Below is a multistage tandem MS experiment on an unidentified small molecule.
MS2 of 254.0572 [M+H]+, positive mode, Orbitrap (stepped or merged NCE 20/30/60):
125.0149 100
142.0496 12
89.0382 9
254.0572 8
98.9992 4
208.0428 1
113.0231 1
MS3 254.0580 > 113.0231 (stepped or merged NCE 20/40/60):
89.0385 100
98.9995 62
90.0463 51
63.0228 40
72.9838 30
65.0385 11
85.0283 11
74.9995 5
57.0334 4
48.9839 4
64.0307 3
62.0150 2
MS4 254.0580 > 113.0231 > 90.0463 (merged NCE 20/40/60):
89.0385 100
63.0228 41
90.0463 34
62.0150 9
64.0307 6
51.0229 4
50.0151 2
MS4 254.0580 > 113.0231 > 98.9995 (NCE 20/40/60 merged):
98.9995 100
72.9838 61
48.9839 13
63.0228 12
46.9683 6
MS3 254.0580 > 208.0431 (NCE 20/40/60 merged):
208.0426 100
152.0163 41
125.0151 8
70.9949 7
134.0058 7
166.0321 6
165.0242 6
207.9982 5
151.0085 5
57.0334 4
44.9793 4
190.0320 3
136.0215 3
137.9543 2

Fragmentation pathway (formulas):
C12H13ClNO3+ -(C7H8ClN)-> C5H5O3+
Predicted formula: C12H12ClNO3
Structure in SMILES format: O=C(O)C1CC(=O)N(Cc2ccccc2Cl)C1
